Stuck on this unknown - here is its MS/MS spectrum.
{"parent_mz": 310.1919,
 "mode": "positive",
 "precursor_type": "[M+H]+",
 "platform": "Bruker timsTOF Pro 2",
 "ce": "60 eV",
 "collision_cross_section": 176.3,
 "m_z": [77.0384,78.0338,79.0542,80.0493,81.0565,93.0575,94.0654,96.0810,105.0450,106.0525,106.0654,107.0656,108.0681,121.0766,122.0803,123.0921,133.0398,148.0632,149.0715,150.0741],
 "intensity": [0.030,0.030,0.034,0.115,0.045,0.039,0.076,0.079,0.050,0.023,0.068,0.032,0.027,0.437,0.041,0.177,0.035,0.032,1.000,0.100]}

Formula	C19H23N3O
Groups	urea; benzene ring; pyridine
Smiles	Cc1ccc(NC(=O)NCC2(C)Cc3ccccc3C2)c(C)n1
